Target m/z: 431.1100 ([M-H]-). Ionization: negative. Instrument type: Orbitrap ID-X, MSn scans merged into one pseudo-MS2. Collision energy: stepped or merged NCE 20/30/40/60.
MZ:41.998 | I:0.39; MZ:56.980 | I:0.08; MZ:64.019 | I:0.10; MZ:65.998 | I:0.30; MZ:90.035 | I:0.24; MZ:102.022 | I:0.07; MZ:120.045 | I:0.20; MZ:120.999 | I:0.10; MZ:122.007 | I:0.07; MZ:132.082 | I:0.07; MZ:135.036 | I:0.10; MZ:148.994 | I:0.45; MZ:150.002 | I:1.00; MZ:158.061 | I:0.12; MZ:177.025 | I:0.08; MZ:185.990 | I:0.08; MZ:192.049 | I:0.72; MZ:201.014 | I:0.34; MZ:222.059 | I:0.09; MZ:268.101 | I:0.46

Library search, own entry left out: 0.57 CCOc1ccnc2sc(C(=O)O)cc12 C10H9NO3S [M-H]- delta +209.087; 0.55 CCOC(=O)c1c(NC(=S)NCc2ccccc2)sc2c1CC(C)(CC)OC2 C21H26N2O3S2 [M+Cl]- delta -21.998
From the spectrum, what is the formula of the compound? C21H24N2O4S2
Which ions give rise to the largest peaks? 268.101 C13H18NO3S-, 192.049 C10H10NOS-, 150.002 C7H4NOS-
Structure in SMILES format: CC(C)C1Cc2c(sc(NC(=S)NC(=O)c3ccccc3)c2C(=O)OCC)CO1
